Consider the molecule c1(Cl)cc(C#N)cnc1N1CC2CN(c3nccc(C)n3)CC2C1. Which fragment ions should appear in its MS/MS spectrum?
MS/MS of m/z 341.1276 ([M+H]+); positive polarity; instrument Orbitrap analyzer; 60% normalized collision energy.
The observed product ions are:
DOMINANT | 136.0865; 122.0708; 166.0163
INTERMEDIATE | 180.0321; 188.1179; 110.0708; 95.0599; 67.0538; 79.0538; 154.0162; 111.0548; 174.1023; 109.0756; 218.0478; 94.0648; 160.0865
